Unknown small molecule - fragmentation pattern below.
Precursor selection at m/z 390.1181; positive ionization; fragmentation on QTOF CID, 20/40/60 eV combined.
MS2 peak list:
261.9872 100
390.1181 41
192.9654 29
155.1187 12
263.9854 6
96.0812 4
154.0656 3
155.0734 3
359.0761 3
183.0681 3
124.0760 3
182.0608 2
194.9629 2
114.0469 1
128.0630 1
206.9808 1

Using [M+H]+, the arithmetic 390.1181 - 1.0073 gives 389.1108 Da for M.
Allowing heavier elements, C19H24BrN3O fits at +1.4 ppm (RDBE 9).
Diagnostic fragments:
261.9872 C12H9BrNO+, loss of C7H16N2
155.1187 C8H15N2O+, loss of C11H10BrN
155.0734 C11H9N+, loss of C8H16BrN2O
154.0656 C11H8N+, loss of C8H17BrN2O
96.0812 C6H10N+, loss of C13H15BrN2O
Substructure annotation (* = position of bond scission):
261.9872 *C(=O)c1ccc(-c2ccccc2Br)n1C
155.1187 *C(=O)N1CCCC(CNC)C1
155.0734 *c1ccccc1-c1ccc(*)n1C
154.0656 *c1ccccc1-c1ccc(*)n1C
Taken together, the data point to CNCC1CCCN(C(=O)c2ccc(-c3ccccc3Br)n2C)C1 (C19H24BrN3O).
